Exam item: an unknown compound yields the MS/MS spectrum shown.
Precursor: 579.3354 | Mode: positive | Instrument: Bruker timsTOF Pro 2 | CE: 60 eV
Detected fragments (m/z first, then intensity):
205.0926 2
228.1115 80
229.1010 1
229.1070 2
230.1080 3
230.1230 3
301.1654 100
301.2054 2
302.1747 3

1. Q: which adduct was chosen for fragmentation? [2M+Na]+
2. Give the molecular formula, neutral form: C14H22N4O2
3. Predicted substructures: amide, imidazole
4. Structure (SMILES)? c1(C(=O)NC2(C(=O)NCC)CCCC2)c[nH]c(CC)n1
